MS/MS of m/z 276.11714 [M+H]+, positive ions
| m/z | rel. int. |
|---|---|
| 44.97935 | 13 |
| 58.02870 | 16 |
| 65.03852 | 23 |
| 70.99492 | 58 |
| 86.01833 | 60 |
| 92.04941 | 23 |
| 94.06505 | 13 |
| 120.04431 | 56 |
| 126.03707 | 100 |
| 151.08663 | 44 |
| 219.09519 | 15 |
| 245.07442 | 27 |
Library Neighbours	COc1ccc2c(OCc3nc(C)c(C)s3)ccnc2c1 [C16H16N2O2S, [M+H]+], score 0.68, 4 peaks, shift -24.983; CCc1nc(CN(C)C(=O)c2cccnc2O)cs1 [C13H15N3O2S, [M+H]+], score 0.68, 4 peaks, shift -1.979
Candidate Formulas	C6H19ClFN7S (+1.2 ppm), C11H18FN3O2S (-1.9 ppm), C14H17N3OS (+2.3 ppm), C19H14FN (-4.2 ppm); 13 CHNOPSFCl formulas within 5 ppm
Formula	C14H17N3OS
Fragments	245.07442 C13H13N2OS+; 151.08663 C8H11N2O+; 126.03707 C6H8NS+; 120.04431 C7H6NO+; 92.04941 C6H6N+
Smiles	CNC(=O)c1ccc(NCc2nc(C)c(C)s2)cc1
Instrument	Orbitrap ID-X, MSn scans merged into one pseudo-MS2
Collision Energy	merged NCE 15/20/40/60
